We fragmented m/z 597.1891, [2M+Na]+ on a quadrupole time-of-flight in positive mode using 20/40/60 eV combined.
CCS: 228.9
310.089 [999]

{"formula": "C11H12F3N5O"}
